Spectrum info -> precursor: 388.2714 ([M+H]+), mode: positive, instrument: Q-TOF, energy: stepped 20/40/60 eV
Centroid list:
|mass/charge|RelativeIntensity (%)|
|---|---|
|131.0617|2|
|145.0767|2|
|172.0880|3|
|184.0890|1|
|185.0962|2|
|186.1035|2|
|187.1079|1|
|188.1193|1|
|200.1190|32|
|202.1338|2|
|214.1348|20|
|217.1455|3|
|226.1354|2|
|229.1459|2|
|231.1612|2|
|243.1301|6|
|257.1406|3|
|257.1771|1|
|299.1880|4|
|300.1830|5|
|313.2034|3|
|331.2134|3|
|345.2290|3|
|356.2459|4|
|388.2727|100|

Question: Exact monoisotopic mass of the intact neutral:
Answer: 387.2634
Question: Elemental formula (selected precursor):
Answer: C21H34N5O2+
Question: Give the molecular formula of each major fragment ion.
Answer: 356.2459 C20H30N5O+; 300.1830 C16H22N5O+; 299.1880 C17H23N4O+; 214.1348 C13H16N3+; 200.1190 C12H14N3+
Question: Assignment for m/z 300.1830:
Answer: C16H22N5O+
Question: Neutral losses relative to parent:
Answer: CH4O (methanol) to 356.2459
Question: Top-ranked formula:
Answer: C21H33N5O2
Question: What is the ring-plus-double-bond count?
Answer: 8
Question: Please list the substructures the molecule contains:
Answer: amide; methoxy; tertiary amine; aniline nitrogen; pyrrolidine; pyrimidine
Question: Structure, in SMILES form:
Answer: COC(C)(C)CC(=O)N1CC2(CN(C)CC2c2ccnc(N3CCCC3)n2)C1
